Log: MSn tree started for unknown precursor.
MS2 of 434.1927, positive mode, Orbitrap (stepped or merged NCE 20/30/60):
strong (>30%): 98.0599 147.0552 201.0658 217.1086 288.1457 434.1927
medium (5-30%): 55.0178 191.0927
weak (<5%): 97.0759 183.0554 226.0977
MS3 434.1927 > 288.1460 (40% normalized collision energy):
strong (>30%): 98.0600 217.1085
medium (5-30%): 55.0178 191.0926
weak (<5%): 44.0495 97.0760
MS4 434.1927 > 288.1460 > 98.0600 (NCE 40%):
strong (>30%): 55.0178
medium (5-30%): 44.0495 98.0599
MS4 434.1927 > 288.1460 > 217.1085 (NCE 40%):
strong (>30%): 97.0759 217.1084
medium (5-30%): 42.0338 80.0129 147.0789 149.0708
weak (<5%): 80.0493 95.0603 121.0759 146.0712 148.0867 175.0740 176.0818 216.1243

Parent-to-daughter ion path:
C22H24N7O3+ -(C8H6N2O)-> C14H18N5O2+ -(C9H10N4O)-> C5H8NO+
C22H24N7O3+ -(C8H6N2O)-> C14H18N5O2+ -(C3H5NO)-> C11H13N4O+
1. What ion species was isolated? [M+H]+
2. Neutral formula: C22H23N7O3
3. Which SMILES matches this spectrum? n1(CCNC(=O)CCn2cnc3ccccc3c2=O)nc(-n2nc(C)cc2C)ccc1=O
